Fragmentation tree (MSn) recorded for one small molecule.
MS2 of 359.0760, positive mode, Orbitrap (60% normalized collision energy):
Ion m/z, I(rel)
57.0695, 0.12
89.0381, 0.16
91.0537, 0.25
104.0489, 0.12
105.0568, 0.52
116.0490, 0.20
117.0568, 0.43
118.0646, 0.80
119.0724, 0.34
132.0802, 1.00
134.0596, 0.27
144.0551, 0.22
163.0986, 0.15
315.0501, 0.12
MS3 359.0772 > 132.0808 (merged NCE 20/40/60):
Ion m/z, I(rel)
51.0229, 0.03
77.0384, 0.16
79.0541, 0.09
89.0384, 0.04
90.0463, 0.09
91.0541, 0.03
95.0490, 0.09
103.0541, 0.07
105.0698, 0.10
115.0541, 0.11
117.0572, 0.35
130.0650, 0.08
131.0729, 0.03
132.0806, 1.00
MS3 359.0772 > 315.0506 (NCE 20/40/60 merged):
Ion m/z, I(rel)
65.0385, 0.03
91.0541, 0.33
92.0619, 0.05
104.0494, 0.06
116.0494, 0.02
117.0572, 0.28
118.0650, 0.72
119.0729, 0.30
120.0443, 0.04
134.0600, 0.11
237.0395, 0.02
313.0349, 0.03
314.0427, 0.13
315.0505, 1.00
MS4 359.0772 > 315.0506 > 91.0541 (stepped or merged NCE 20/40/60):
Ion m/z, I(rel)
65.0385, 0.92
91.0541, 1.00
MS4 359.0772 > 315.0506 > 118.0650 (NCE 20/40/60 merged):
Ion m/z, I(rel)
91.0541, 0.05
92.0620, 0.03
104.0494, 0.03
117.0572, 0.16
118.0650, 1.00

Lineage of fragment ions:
C16H15ClF3N2O2+ -(C7H5ClF3NO2)-> C9H10N+
C16H15ClF3N2O2+ -(C2H4O)-> C14H11ClF3N2O+ -(C6H3ClF3NO)-> C8H8N+
In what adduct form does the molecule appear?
[M+H]+
Which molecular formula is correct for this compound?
C16H14ClF3N2O2
Give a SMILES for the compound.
FC(F)(F)c1cnc(Oc2ccc(N3CCOCC3)cc2)c(Cl)c1
